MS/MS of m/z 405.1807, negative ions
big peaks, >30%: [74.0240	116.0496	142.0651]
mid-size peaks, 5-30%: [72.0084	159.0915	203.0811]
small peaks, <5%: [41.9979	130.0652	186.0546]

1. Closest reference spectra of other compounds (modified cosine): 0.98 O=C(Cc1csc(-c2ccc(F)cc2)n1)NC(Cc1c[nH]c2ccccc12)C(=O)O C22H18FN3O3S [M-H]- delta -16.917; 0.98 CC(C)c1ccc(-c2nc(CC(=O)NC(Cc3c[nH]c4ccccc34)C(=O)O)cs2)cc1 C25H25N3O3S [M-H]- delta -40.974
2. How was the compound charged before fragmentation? [M-H]-
3. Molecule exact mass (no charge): 406.1893
4. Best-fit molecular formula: C24H26N2O4
5. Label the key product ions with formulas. 203.0811 C11H11N2O2-; 159.0915 C10H11N2-; 142.0651 C10H8N-; 116.0496 C8H6N-; 74.0240 C2H4NO2-
6. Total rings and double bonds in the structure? 13
7. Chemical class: Organic acids and derivatives > Carboxylic acids and derivatives
8. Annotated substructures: carboxylic acid, amide, benzene ring, indole
9. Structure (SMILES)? CC1(C)CCc2cc(CC(=O)NC(Cc3c[nH]c4ccccc34)C(=O)O)ccc2O1
10. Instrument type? Orbitrap ID-X
11. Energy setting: NCE 60
